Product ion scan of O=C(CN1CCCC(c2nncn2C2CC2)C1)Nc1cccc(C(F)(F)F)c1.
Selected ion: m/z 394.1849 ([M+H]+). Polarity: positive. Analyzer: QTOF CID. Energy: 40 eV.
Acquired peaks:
BEGIN PEAKS
(96.0809;7) [C6H10N+]
(136.0872;45) [C7H10N3+]
(162.1029;80) [C9H12N3+]
(164.1126;5)
(205.1452;100) [C11H17N4+]
(245.0892;2) [C11H12F3N2O+]
(394.1842;3) [C19H23F3N5O+]
END PEAKS
Ion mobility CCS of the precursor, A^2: 195.2
